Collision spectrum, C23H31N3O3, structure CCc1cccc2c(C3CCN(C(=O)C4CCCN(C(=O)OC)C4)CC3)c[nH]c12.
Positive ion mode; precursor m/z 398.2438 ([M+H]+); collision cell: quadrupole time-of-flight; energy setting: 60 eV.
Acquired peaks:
{"mzs": [142.087, 143.073, 144.081, 156.081, 158.097, 171.105, 181.089, 182.097, 184.113, 200.108, 210.128, 227.118],
 "intensities": [274, 125, 137, 203, 617, 790, 187, 999, 316, 738, 414, 426],
 "annotation": ["C7H12NO2+", "C10H9N+", "C10H10N+", "C11H10N+", "C11H12N+", "C12H13N+", "C13H11N+", "C13H12N+", "C13H14N+", "", "C15H16N+", "C14H15N2O+"]}
Collision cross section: 204.2
